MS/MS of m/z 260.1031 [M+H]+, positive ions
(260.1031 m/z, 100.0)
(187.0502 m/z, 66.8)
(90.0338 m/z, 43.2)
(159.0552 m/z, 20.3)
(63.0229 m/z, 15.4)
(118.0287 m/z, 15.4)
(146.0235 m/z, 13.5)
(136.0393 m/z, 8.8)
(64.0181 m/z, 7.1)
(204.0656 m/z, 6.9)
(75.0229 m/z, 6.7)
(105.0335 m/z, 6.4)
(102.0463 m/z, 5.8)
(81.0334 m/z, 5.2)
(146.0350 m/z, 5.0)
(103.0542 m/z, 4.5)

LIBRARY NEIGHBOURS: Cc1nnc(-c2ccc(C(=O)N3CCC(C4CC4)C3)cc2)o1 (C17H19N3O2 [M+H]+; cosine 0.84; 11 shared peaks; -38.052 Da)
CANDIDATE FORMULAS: C13H13N3O3 (+0.5 ppm), C10H14FN3O4 (-3.9 ppm), C7H14N7O2P (+4.5 ppm); 10 CHNOPSFCl formulas within 5 ppm
FORMULA: C13H13N3O3
DIAGNOSTIC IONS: 105.0335 = benzoyl
SMILES: Cc1nnc(-c2cccc(C(=O)N3CC(O)C3)c2)o1
INSTRUMENT: Orbitrap ID-X, MSn scans merged into one pseudo-MS2
COLLISION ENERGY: NCE 20/40/45/60 merged
